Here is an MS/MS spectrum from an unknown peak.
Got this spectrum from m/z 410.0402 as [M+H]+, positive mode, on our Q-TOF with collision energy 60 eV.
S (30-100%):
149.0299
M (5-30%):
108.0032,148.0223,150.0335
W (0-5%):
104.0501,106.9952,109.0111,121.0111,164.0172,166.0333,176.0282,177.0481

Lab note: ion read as [M+H]+, so M = 410.0402 - 1.0073 = 409.0329 Da.
244 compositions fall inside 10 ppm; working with C17H16ClN3O3S2 (+1.9 ppm; RDBE 11).
Given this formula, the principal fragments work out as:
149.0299 C8H7NS+, loss of C9H10ClN2O3S
148.0223 C8H6NS+, loss of C9H11ClN2O3S
Putative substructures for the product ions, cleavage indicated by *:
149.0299 *c1ccc2nc(C)sc2c1
148.0223 *c1ccc2nc(C)sc2c1
The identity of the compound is Cc1nc2ccc(S(=O)(=O)N(C)CC(=O)Nc3cccc(Cl)c3)cc2s1, formula C17H16ClN3O3S2.
